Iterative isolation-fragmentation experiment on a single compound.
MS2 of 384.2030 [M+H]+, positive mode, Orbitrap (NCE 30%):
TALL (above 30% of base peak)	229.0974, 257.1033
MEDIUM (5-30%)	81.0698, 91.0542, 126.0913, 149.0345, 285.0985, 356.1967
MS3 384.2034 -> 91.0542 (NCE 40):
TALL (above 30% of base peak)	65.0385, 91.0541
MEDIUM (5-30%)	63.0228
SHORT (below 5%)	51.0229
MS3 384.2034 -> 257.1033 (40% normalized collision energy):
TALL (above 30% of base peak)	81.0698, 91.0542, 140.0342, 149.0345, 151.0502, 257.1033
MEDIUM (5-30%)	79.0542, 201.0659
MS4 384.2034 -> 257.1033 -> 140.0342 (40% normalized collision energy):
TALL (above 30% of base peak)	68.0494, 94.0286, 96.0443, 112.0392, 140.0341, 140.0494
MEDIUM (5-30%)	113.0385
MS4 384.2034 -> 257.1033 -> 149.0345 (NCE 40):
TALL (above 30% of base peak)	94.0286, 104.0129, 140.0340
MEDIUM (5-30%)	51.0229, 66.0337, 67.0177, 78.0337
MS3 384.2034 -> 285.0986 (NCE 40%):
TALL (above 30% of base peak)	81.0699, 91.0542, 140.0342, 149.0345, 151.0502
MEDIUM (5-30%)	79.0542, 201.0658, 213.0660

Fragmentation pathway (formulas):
C20H26N5O3+ -(C7H13NO)-> C13H13N4O2+
C20H26N5O3+ -(C6H13N)-> C14H13N4O3+
FORMULA	C20H25N5O3
SMILES	CC1CCCN(C(=O)C(Cc2cn(-c3cncc(C(=O)O)c3)nn2)C2CC2)C1
